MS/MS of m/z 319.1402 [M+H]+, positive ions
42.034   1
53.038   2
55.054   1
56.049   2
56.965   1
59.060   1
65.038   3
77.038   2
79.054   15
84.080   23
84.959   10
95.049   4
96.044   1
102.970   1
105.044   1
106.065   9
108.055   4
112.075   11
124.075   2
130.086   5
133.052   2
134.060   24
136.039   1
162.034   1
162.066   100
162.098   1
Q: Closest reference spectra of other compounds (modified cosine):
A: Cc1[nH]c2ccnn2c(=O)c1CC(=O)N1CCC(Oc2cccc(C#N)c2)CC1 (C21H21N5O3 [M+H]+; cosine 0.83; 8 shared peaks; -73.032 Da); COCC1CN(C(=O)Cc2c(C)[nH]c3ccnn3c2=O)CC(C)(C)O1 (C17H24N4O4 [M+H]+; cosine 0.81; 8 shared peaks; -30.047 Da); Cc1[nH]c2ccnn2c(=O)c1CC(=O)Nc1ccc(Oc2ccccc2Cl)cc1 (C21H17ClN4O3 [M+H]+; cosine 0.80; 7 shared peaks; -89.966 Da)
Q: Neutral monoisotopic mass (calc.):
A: 318.1328
Q: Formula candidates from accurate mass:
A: C15H18N4O4 (+0.4 ppm), C13H20F2N4OS (+1.1 ppm), C8H24ClN6O3P (-2.1 ppm), C9H24Cl2N6O2 (-2.7 ppm), C16H19FN4S (+4.6 ppm); 25 CHNOPSFCl formulas within 5 ppm
Q: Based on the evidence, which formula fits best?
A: C15H18N4O4
Q: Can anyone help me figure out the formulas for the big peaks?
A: 162.066 C8H8N3O+, 134.060 C8H8NO+, 84.080 C5H10N+
Q: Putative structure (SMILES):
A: Cc1nc2cc[nH]n2c(=O)c1CC(=O)N1CCCC(C(=O)O)C1
Q: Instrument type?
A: Orbitrap ID-X
Q: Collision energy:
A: NCE 60%
